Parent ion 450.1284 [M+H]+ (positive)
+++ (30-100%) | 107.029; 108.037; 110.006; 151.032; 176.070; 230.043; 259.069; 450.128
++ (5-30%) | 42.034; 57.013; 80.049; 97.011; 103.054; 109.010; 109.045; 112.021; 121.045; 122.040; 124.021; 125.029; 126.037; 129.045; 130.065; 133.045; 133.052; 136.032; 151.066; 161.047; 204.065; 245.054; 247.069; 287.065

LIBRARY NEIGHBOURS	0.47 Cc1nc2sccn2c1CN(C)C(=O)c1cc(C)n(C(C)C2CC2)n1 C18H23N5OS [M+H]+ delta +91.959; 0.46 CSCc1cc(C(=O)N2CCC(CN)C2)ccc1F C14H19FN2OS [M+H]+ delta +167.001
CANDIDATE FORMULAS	C24H20FN3O3S (+0.4 ppm), C15H20F5N3O7 (-2.3 ppm), C21H27ClF3NS2 (-3.2 ppm), C22H25FNO4PS (-3.3 ppm), C12H24FN5O10S (-3.7 ppm); 137 CHNOPSFCl formulas within 5 ppm
FORMULA	C24H20FN3O3S
GROUPS	amide, lactam, benzene ring, thiophene, aryl fluoride
SMILES	O=C1NCCc2c(OCC(=O)N3N=C(c4cccs4)CC3c3ccc(F)cc3)cccc21
INSTRUMENT	Orbitrap ID-X, MSn scans merged into one pseudo-MS2
COLLISION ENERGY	NCE 20/40/45/60 merged
